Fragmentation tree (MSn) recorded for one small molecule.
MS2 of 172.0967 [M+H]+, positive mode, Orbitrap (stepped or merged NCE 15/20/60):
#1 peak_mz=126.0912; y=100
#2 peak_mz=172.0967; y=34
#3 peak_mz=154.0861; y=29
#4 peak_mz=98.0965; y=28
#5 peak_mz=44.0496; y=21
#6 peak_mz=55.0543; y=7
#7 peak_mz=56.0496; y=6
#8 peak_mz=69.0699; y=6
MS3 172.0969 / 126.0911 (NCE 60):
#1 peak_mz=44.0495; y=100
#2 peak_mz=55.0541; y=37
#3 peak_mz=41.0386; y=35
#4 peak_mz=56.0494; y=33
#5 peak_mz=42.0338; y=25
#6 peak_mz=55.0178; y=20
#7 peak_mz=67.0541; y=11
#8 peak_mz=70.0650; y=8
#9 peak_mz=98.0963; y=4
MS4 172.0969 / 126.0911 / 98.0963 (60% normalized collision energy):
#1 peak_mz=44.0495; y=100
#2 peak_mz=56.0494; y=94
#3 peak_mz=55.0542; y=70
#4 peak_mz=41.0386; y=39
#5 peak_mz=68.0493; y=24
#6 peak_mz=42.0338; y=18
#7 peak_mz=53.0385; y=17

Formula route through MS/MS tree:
C8H14NO3+, minus CH2O2 gives C7H12NO+, minus CO gives C6H12N+
1. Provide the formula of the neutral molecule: C8H13NO3
2. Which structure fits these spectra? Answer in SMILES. O=C(O)CN1CCCCCC1=O
